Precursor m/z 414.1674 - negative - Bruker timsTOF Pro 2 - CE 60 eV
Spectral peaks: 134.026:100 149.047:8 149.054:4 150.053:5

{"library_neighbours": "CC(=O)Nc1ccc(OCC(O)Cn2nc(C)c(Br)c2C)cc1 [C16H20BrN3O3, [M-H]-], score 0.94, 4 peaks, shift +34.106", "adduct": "[M+HCOO]-", "formula": "C20H23N3O4", "precursor_ion": "C21H24N3O6-", "groups": "amide, alcohol, benzene ring, imidazole", "smiles": "CCn1c(=O)n(CC(O)COc2ccc(NC(C)=O)cc2)c2ccccc21"}
